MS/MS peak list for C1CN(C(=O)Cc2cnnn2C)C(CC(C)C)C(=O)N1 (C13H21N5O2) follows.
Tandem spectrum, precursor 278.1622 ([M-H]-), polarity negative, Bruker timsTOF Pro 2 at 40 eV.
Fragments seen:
Large [>30%]: 122.0359. Medium [5-30%]: 79.0063 96.0565 191.0569. Small [<5%]: 126.0923 153.1025 155.1190 181.0998.
